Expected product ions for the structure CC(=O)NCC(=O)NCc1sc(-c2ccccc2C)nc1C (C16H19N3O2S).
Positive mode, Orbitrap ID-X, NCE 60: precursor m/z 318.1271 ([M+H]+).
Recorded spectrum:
42.0338:10 85.0105:16 117.0698:27 128.0619:73 161.0418:100 190.0684:15 202.0683:40 203.0763:9
